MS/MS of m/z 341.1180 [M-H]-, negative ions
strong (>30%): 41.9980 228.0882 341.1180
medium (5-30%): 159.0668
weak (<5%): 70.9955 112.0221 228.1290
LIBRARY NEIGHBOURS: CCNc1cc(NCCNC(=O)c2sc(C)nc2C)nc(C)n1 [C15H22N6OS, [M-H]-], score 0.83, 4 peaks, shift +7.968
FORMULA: C16H18N6OS
FRAGMENTS: 228.0882 C11H10N5O-; 159.0668 C8H7N4-; 41.9980 CNO-
GROUPS: amide; thiazole; pyrimidine
SMILES: Cc1nc(C)c(C(=O)NCCNc2cc(-n3cccc3)ncn2)s1
INSTRUMENT: Orbitrap ID-X
COLLISION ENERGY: NCE 20%
